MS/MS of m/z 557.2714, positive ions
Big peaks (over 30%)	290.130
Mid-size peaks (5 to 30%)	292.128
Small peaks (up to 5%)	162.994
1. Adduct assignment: [2M+Na]+
2. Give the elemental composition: C13H21N3OS
3. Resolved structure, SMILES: CN(C(=O)NCc1cscn1)C1CCCCCC1
4. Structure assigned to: 1-cycloheptyl-1-methyl-3-[(1,3-thiazol-4-yl)methyl]urea
5. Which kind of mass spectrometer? Bruker timsTOF Pro 2
6. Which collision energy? stepped 20/40/60 eV
7. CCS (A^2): 233.2
